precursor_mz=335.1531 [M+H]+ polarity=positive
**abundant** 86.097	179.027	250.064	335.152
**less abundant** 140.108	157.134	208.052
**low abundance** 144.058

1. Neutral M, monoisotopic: 334.1448
2. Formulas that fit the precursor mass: C14H16F2N8 (-2.3 ppm), C16H19F5N2 (-3.0 ppm), C18H23ClN2O2 (+3.0 ppm); 54 CHNOPSFCl formulas within 10 ppm
3. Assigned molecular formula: C18H23ClN2O2
4. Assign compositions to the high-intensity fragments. 250.064 C13H13ClNO2+, 179.027 C10H8ClO+, 86.097 C5H12N+
5. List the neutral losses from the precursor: C5H11N (piperidine) to 250.064
6. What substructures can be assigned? amide, benzene ring, piperidine, aryl chloride
7. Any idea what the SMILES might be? O=C(NCCC(=O)N1CCCCC1)C1CC1c1cccc(Cl)c1
8. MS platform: Bruker timsTOF Pro 2
9. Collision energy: 20 eV
10. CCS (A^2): 190.1
